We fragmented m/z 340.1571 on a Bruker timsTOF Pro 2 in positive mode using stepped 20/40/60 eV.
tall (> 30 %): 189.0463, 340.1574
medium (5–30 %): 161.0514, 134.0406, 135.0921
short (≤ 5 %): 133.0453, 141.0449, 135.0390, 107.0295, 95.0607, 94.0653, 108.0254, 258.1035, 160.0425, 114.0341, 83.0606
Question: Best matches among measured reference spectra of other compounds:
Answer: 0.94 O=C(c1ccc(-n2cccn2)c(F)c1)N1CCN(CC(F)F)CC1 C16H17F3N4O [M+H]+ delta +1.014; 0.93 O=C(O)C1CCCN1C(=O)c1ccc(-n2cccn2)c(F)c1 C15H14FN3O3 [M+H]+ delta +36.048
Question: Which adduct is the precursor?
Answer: [M+H]+
Question: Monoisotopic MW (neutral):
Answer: 339.1495
Question: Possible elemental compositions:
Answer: C12H23ClF5N3 (-0.7 ppm), C18H18FN5O (+0.8 ppm), C20H22ClN3 (-1.2 ppm), C14H26FNO5S (-5.2 ppm), C13H27ClN3O3P (+5.8 ppm); 43 CHNOPSFCl formulas within 10 ppm
Question: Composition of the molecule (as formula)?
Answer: C18H18FN5O
Question: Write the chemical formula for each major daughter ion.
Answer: 189.0463 C10H6FN2O+; 161.0514 C9H6FN2+; 141.0449 C9H5N2+; 135.0921 C8H11N2+; 134.0406 C8H5FN+; 107.0295 C7H4F+
Question: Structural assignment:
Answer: Cn1cc(C2CCCN2C(=O)c2ccc(-n3cccn3)c(F)c2)cn1
